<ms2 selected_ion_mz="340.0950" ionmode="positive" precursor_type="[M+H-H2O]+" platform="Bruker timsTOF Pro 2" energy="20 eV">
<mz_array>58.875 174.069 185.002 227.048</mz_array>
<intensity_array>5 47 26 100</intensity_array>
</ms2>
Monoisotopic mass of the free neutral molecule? 357.0979
Suggest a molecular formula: C16H20ClNO6
Annotated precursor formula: C16H19ClNO5+
Product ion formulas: 227.048 C11H12ClO3+
rdbe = 7
What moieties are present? carboxylic acid, amide, methoxy, benzene ring, morpholine, aryl chloride
Please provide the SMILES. CCCOc1c(Cl)cc(C(=O)N2CCOCC2C(=O)O)cc1OC
